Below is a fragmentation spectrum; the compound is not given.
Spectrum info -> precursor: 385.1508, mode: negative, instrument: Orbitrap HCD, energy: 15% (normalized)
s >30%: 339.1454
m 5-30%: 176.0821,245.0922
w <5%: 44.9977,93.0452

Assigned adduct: [M+HCOO]-. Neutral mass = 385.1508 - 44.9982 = 340.1526 Da.
Even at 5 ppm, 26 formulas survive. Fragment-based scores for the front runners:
C13H21ClN8O -0.3 ppm, 100%
C12H21N8O2P +0.3 ppm, 100%
C16H22F2N4S -2.1 ppm, 100%
C18H20N4O3 -2.8 ppm, 100%
Coverage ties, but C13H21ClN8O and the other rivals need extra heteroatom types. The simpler C18H20N4O3 is right (-2.8 ppm; RDBE 11).
Observed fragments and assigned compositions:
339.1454 C18H19N4O3-, loss of formic acid from the adduct (CH2O2)
245.0922 C13H13N2O3-, loss of C6H8N2O2
176.0821 C9H10N3O-, loss of C10H11NO4
For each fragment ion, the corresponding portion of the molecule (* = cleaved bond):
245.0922 *CCN(CC(*)=O)C(=O)Nc1ccc(OCC)cc1
176.0821 *N1CCN(c2cccnc2)C(=O)C1
In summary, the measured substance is CCOc1ccc(NC(=O)N2CCN(c3cccnc3)C(=O)C2)cc1, of composition C18H20N4O3.
